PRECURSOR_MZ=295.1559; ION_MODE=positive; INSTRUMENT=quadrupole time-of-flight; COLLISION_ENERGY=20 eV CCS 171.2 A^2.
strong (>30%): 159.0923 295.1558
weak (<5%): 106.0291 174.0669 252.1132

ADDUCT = [M+H]+
NEUTRAL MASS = 294.1481
CANDIDATE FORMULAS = C17H18N4O (+1.9 ppm), C14H19FN4O2 (-2.0 ppm), C13H26O5S (-5.0 ppm), C11H20F2N4O3 (-5.9 ppm); 22 CHNOPSFCl formulas within 10 ppm
FORMULA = C17H18N4O
GROUPS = amide, benzene ring, pyridine, imidazole
SMILES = CCn1c(CN(C)C(=O)c2cccnc2)nc2ccccc21
NAME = N-[(1-ethyl-1H-1,3-benzodiazol-2-yl)methyl]-N-methylpyridine-3-carboxamide
